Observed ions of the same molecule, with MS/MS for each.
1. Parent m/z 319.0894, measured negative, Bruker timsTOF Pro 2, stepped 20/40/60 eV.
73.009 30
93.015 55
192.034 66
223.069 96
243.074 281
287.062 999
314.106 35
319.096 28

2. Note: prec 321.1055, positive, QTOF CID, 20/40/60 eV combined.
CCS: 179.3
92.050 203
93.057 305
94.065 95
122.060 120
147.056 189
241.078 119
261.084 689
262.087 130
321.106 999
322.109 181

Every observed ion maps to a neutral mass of 320.0967 from 319.0894 as [M-H]-, 320.0982 from 321.1055 as [M+H]+.
Empirical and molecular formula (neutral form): C16H14F2N2O3. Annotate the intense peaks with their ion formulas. from the [M-H]- precursor, 287.062 C15H9F2N2O2-, 243.074 C14H9F2N2-, 93.015 C6H2F-. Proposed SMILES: COC(=O)C(NC(=O)c1ccc(C)nc1)c1cc(F)ccc1F.
